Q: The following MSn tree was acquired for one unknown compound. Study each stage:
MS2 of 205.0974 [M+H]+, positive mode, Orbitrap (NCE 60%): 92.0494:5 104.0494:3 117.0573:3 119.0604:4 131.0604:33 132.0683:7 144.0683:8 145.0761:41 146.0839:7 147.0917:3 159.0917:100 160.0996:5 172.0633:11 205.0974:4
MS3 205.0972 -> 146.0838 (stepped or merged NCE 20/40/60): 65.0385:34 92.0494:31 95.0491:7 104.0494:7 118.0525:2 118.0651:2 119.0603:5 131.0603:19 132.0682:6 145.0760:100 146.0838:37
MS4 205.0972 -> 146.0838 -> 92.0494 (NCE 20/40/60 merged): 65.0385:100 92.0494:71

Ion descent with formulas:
C11H13N2O2+ -(C2H3O2)-> C9H10N2+
Formula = C11H12N2O2
Smiles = CCc1nc2ccccc2n1CC(=O)O
